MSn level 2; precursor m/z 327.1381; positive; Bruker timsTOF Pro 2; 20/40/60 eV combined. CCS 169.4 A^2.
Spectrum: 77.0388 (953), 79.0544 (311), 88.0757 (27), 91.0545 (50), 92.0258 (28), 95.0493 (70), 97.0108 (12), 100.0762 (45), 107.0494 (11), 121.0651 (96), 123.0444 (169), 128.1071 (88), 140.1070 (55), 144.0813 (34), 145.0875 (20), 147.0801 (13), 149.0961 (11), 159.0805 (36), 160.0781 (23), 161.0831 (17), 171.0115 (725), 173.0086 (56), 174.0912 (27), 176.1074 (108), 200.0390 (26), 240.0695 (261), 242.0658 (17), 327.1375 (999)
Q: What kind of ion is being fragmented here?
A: [M+H]+
Q: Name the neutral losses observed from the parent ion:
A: C4H9NO (morpholine) to 240.0695
Q: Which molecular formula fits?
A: C15H22N2O4S
Q: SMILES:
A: C1(C)(N2CCOCC2)CN(S(=O)(=O)c2ccccc2OC)C1
